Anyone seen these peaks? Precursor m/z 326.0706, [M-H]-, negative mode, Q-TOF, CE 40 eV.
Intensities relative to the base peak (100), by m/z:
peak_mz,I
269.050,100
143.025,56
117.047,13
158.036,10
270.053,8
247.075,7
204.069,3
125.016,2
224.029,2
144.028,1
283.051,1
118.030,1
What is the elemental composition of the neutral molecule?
C17H14ClN3O2
What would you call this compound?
3-chloro-2-methyl-N-[4-(5-methyl-1,3,4-oxadiazol-2-yl)phenyl]benzamide
Q: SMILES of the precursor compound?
Cc1nnc(-c2ccc(NC(=O)c3cccc(Cl)c3C)cc2)o1
